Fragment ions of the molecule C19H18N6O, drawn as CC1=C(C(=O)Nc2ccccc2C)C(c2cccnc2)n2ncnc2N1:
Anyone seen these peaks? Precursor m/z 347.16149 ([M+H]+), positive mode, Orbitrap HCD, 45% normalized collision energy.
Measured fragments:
347.16205 10 C19H19N6O+
268.11990 8 C14H14N5O+
240.08843 100 C12H10N5O+
213.07747 13
212.09337 11 C11H10N5+
184.07594 28 C12H10NO+
161.04593 8 C7H5N4O+
156.04445 9 C10H6NO+
130.06519 10 C9H8N+
109.05089 18
108.08076 25 C7H10N+
80.04940 33 C5H6N+
